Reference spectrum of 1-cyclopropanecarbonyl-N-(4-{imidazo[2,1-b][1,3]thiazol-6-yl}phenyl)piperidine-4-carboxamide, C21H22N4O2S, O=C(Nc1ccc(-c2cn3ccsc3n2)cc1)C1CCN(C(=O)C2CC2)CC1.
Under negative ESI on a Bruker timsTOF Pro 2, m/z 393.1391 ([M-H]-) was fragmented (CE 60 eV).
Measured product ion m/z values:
84.0470 442 C4H6NO-
93.0367 94
117.0464 83
117.0517 133
129.0457 56
129.0480 86
150.0912 88 C9H12NO-
150.0943 173
155.0487 95 C11H7O-
161.0168 100
181.0892 103
182.0709 95
187.0323 45
188.0286 86
214.0443 999 C11H8N3S-
214.0520 135
240.0224 73 C12H6N3OS-
288.1046 31
CCS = 211.8
